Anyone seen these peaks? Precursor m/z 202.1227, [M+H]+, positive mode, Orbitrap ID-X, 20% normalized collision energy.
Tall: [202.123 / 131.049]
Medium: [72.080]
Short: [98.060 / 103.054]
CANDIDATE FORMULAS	C13H15NO (+0.3 ppm)
FORMULA	C13H15NO
FRAGMENTS	131.049 C9H7O+; 98.060 C5H8NO+; 72.080 C4H10N+
CLASS	Phenylpropanoids and polyketides > Cinnamic acids and derivatives
SMILES	C1CCCN1C(=O)C=Cc1ccccc1
NAME	1-Cinnamoylpyrrolidine
REPORTED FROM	Piper nigrum, Piper wightii, Piper taiwanense, among others
